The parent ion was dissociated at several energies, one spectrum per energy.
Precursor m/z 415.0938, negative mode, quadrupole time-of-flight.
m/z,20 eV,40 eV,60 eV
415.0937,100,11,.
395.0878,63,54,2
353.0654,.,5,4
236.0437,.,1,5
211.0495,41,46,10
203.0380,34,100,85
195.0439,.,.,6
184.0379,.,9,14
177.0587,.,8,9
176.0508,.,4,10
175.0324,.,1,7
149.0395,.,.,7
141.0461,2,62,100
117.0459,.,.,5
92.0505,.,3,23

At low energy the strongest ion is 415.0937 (C19H11F4N6O-), but at high energy 141.0461 (C9H5N2-) outgrows it.
1. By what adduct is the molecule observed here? [M-H]-
2. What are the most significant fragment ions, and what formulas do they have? 395.0878 C19H10F3N6O-; 203.0380 C9H4FN4O-; 141.0461 C9H5N2-; 92.0505 C6H6N-
3. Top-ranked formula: C19H12F4N6O
4. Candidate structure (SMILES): O=C(Nc1ccc(-c2nc[nH]n2)cc1F)c1cnn(-c2ccccc2)c1C(F)(F)F
5. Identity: N-[2-fluoro-4-(1H-1,2,4-triazol-3-yl)phenyl]-1-phenyl-5-(trifluoromethyl)-1H-pyrazole-4-carboxamide
